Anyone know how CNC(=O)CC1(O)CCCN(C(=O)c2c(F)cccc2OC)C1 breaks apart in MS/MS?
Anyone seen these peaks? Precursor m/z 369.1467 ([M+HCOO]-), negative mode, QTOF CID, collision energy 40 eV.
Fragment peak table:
(250.090 20.9)
(230.083 100.0)
(218.062 21.3)
(216.055 9.6)
(215.061 10.0)
(213.081 12.4)
(202.049 23.7)
(183.013 25.0)
(148.036 10.8)
(134.040 12.2)
(123.025 9.4)
(111.024 42.1)
CCS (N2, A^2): 179.2
